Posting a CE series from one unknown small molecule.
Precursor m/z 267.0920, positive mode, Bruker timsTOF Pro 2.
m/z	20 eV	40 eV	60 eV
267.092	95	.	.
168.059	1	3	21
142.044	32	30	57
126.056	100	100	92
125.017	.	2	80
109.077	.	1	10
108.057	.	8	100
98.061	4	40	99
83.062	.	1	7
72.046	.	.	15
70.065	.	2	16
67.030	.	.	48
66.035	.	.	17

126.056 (C6H8NO2+) is most intense at low collision energy but is overtaken by 108.057 (C5H6N3+) at high collision energy.
1. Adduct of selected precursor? [M+H]+
2. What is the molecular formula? C11H14N4O2S
3. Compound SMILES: Cc1cc(N)nc(SCCN2C(=O)CCC2=O)n1
